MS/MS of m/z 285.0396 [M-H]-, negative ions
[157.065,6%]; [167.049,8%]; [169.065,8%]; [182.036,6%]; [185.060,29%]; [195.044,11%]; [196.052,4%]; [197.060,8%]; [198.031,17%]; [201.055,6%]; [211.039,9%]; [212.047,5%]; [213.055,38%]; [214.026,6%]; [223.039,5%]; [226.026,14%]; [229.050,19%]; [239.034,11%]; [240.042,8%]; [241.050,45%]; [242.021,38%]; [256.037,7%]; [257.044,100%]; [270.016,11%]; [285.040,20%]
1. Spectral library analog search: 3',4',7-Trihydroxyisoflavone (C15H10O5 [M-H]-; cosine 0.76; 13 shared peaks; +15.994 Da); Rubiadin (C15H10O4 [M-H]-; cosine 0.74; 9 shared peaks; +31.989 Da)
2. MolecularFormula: C15H10O6
3. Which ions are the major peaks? 257.044 C14H9O5-; 242.021 C13H6O5-; 241.050 C14H9O4-; 229.050 C13H9O4-; 213.055 C13H9O3-
4. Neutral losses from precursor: CO (carbon monoxide) to 257.044
5. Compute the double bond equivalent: 11
6. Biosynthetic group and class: Polyketides > Polycyclic aromatic polyketides
7. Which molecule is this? 3-hydroxymorindone
8. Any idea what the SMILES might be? O=C1c2cc(O)c(C)c(O)c2C(=O)c2ccc(O)c(O)c21
9. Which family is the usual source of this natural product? Rubiaceae
10. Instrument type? Orbitrap ID-X
11. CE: 60% (normalized)
